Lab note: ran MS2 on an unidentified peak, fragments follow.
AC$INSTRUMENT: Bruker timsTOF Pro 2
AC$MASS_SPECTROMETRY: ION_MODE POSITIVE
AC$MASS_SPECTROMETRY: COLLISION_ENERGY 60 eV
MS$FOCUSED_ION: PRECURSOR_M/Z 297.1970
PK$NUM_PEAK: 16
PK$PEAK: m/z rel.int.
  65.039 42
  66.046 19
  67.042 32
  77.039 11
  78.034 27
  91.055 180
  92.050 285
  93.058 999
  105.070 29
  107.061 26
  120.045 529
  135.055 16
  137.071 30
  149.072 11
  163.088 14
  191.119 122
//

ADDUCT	[M+H]+
FORMULA	C19H24N2O
GROUPS	amide, benzene ring, pyridine
SMILES	CC(C)C(CNC(=O)Cc1cccnc1)Cc1ccccc1
